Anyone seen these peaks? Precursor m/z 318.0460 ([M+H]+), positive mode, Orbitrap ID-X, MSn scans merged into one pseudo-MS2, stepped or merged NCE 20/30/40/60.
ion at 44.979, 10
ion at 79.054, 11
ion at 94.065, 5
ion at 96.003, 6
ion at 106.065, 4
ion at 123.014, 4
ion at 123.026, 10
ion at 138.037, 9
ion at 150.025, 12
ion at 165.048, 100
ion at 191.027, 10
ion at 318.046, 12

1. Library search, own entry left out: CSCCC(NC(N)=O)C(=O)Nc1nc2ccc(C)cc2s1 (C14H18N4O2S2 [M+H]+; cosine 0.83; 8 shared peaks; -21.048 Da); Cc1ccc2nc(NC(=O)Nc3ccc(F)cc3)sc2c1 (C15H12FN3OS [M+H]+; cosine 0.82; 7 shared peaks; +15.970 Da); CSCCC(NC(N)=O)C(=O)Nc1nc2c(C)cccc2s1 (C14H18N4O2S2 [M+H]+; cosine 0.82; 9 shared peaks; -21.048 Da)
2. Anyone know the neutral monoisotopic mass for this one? 317.0390
3. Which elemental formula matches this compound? C15H12ClN3OS
4. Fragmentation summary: 191.027 C9H7N2OS+, 165.048 C8H9N2S+, 150.025 C7H6N2S+, 94.065 C6H8N+, 79.054 C6H7+
5. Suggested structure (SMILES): Cc1cccc2sc(NC(=O)Nc3ccc(Cl)cc3)nc12
6. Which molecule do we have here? N-(4-chlorophenyl)-N'-(4-methyl-1,3-benzothiazol-2-yl)urea
